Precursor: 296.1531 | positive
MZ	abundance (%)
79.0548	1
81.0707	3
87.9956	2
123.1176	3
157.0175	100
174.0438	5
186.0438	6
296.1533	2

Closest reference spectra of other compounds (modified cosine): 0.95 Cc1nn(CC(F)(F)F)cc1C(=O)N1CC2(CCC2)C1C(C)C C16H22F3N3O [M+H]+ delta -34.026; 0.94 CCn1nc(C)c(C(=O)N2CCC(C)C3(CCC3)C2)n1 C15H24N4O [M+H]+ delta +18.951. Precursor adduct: [M+H]+. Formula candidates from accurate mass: C15H22ClN3O (+2.3 ppm), C16H17N5O (+8.5 ppm), C12H22FNO6 (+9.2 ppm); 21 CHNOPSFCl formulas within 10 ppm. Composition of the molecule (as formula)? C15H22ClN3O. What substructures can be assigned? amide, pyrazole, aryl chloride. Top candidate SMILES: Cc1c(Cl)c(C(=O)N2CC3(CCC3)C2C(C)C)nn1C. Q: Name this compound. 2-(4-chloro-1,5-dimethyl-1H-pyrazole-3-carbonyl)-1-(propan-2-yl)-2-azaspiro[3.3]heptane. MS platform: Bruker timsTOF Pro 2. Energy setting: stepped 20/40/60 eV. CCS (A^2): 168.5.
